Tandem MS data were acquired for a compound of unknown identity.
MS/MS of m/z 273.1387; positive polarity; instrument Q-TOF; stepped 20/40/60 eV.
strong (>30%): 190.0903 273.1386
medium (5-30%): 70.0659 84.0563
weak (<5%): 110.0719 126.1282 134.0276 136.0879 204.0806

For [M+H]+ the neutral molecule weighs 273.1387 - 1.0073 = 272.1314.
17 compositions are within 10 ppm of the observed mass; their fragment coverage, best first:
C11H20N4O2S +2.7 ppm, 100%
C9H14F2N8 +1.7 ppm, 99%
C9H22FN2O4P +4.8 ppm, 99%
C16H17FN2O -3.9 ppm, 98%
Most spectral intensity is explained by C11H20N4O2S; it sits at +2.7 ppm with RDBE 4.
Observed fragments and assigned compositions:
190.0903 C8H16NO2S+, loss of C3H5N3
84.0563 C3H6N3+, loss of C8H15NO2S
70.0659 C4H8N+, loss of C7H13N3O2S; pyrrolinium (proline/pyrrolidine immonium)
Substructures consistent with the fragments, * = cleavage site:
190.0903 *C1CCCN1S(=O)(=O)CC(C)C
84.0563 *c1nncn1C
70.0659 *C1CCCN1*
Answer: C11H20N4O2S, CC(C)CS(=O)(=O)N1CCCC1c1nncn1C
